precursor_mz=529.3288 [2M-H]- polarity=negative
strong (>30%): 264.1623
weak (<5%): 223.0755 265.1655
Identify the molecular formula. C15H23NO3. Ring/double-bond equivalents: 5. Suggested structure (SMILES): CC1CCC(=CC(=O)N2CCC(C(=O)O)CC2)CC1. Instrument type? Bruker timsTOF Pro 2. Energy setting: 20 eV. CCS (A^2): 245.2.
